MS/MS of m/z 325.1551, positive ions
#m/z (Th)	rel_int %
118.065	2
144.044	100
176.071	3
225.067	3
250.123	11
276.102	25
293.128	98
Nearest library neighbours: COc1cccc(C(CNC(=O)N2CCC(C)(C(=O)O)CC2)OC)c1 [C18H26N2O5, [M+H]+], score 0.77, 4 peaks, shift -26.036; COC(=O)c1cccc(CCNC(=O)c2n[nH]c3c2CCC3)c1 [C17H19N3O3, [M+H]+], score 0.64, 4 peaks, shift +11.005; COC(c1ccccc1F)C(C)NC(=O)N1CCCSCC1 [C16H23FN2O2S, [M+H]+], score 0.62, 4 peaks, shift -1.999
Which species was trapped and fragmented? [M+H]+
neutral_monoisotopic_mass: 324.1474
Molecular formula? C19H20N2O3
Write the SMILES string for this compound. COc1cccc(C(CNC(=O)c2cc3ccccc3[nH]2)OC)c1
Instrument: Orbitrap ID-X
CE: 15% (normalized)
